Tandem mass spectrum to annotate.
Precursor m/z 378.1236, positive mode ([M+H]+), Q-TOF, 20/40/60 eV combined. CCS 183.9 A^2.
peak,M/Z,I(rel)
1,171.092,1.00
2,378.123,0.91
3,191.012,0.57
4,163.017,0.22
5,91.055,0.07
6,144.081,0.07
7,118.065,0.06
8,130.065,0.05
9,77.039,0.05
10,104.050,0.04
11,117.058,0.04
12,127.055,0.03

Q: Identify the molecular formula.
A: C19H15F4N3O
Q: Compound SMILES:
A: O=C(NCCc1ccn(-c2ccccc2)n1)c1cccc(C(F)(F)F)c1F
Q: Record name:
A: 2-fluoro-N-[2-(1-phenyl-1H-pyrazol-3-yl)ethyl]-3-(trifluoromethyl)benzamide
